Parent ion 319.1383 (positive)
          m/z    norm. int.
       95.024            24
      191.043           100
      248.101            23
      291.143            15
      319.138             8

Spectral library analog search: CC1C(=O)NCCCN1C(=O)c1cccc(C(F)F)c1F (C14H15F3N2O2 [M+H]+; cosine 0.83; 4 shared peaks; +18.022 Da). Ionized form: [M+H]+. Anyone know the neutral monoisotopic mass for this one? 318.1304. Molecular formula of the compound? C13H17F3N4O2. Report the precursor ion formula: C13H18F3N4O2+. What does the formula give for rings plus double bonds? 6. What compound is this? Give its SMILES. CC1C(=O)NCCCN1C(=O)c1cnn(CCC(F)(F)F)c1. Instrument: Bruker timsTOF Pro 2. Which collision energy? 20/40/60 eV combined. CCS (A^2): 168.3.
